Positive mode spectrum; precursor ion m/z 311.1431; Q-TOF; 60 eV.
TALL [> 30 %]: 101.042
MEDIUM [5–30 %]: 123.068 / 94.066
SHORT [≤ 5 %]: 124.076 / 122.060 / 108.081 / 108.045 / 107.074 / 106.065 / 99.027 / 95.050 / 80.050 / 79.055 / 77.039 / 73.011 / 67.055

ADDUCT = [M+H]+
FORMULA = C15H22N2O3S
GROUPS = urea; thioether; morpholine; furan
SMILES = Cc1ccc(C2CN(C(=O)NC3CCCSC3)CCO2)o1
